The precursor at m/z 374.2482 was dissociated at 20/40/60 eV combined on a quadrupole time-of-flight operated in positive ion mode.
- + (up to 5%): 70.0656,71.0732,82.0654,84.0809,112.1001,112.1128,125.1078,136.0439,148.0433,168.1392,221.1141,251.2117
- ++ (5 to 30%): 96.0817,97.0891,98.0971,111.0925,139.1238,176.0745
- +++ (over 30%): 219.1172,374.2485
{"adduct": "[M+H]+", "formula": "C18H35N3O3S", "smiles": "CCN(C1CCN(CCC(=O)NCC2CCCCC2)CC1)S(C)(=O)=O"}
